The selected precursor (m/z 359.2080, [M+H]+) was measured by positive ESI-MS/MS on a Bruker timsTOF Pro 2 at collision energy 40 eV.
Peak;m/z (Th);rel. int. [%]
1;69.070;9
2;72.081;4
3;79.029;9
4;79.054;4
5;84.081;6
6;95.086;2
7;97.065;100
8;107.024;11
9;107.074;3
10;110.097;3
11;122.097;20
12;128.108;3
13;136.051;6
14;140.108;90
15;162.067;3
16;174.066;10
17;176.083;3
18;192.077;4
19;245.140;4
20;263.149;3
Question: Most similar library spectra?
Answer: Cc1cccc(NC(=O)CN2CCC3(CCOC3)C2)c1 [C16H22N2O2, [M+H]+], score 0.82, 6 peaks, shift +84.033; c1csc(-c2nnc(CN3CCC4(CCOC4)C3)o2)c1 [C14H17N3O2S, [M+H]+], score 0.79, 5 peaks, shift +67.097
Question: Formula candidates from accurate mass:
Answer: C19H26N4O3 (+0.7 ppm), C13H32Cl2N6O (-2.1 ppm), C14H27ClN8O (+3.0 ppm), C13H28F2N4O5 (-5.7 ppm), C14H32FN2O5P (-7.2 ppm); 44 CHNOPSFCl formulas within 10 ppm
Question: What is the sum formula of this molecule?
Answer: C19H26N4O3
Question: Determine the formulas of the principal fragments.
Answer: 174.066 C9H8N3O+, 140.108 C8H14NO+, 136.051 C6H6N3O+, 122.097 C8H12N+, 107.024 C5H3N2O+, 97.065 C6H9O+, 79.029 C4H3N2+, 69.070 C5H9+
Question: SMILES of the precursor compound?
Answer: CC1(C)CN(C(=O)C2CC2(C)C)CC2(CN(C(=O)c3cnccn3)C2)O1
